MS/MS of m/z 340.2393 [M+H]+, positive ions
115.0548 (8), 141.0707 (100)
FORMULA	C21H29N3O
FRAGMENTS	141.0707 C11H9+
GROUPS	amide, tertiary amine, benzene ring, piperazine
SMILES	CC(CNC(=O)Cc1ccc2ccccc2c1)CN1CCN(C)CC1
INSTRUMENT	Bruker timsTOF Pro 2
COLLISION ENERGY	60 eV
CCS	183.0
